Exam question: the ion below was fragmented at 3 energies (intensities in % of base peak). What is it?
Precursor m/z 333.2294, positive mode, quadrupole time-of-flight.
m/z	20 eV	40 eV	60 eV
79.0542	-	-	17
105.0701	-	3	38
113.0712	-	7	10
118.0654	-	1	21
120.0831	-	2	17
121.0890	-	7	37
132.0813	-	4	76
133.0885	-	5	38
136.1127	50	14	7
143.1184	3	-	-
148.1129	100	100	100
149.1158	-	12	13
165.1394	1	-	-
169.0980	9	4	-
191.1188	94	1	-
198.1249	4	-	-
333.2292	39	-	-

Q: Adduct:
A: [M+H]+
Q: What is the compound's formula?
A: C18H28N4O2
Q: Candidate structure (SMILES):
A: CCC(=O)N1CCC(NC(=O)NCc2ccc(C)cc2N(C)C)C1
